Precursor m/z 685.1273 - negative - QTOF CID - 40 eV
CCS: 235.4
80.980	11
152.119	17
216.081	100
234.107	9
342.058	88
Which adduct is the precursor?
[2M-H]-
Formula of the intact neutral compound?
C13H17N3O4S2
What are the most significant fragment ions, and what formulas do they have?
216.081 C8H14N3O2S-; 152.119 C8H14N3-; 80.980 C4HS-
SMILES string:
CC(C)CCn1ccc(NS(=O)(=O)c2cc(C(=O)O)cs2)n1
